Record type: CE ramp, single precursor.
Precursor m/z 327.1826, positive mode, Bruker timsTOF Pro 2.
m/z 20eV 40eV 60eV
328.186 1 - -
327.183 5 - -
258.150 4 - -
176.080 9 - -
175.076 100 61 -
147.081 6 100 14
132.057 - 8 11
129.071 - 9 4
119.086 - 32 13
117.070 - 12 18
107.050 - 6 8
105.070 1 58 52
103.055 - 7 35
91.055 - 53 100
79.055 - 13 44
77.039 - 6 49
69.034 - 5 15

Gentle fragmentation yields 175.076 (C11H11O2+) as the main ion, while stronger fragmentation makes 91.055 (C7H7+) the main ion.
1. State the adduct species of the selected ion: [M+H]+
2. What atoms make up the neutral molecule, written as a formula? C18H22N4O2
3. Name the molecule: 1-(2,5-dicyclopropylfuran-3-carbonyl)-3-(1H-1,2,4-triazol-1-yl)piperidine
4. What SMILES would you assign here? O=C(c1cc(C2CC2)oc1C1CC1)N1CCCC(n2cncn2)C1
